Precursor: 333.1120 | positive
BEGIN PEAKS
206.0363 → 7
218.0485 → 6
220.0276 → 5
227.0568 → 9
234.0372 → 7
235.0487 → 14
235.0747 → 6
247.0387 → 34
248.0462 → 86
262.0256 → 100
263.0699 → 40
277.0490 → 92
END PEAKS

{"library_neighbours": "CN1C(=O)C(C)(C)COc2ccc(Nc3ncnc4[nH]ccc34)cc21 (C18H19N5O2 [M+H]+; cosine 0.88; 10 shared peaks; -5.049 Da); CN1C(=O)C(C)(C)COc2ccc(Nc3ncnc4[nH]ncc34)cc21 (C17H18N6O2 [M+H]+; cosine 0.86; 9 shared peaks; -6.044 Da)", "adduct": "[M+H]+", "formula": "C16H17ClN4O2", "fragments": "277.0490 C12H10ClN4O2+; 263.0699 C12H12ClN4O+; 262.0256 C11H7ClN4O2+", "smiles": "CN1C(=O)C(C)(C)COc2ccc(Nc3ncncc3Cl)cc21", "instrument": "Bruker timsTOF Pro 2", "collision_energy": "40 eV", "ccs": "184.8"}
